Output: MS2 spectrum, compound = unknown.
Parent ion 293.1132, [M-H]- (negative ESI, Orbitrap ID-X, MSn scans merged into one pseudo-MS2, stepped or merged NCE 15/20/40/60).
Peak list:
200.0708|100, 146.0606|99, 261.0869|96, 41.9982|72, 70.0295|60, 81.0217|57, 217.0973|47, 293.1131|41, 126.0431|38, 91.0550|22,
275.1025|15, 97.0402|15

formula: C14H18N2O5
class: Carboxylic acids and derivatives / Amino acids, peptides, and analogues
name: aspartame
smiles: COC(=O)C(Cc1ccccc1)NC(=O)C(N)CC(=O)O
